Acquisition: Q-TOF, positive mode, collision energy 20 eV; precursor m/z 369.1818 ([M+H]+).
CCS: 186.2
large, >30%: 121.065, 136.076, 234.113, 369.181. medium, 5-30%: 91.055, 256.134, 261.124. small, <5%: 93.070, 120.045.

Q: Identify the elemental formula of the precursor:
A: C21H25N2O4+
Q: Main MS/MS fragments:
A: 261.124 C14H17N2O3+; 234.113 C13H16NO3+; 136.076 C8H10NO+; 121.065 C8H9O+; 91.055 C7H7+
Q: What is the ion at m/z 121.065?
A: C8H9O+
Q: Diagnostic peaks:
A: 91.055 = benzyl/tropylium
Q: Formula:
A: C21H24N2O4
Q: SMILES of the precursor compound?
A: COc1ccccc1CN(C)C(=O)C1CC(=O)N(c2ccccc2OC)C1
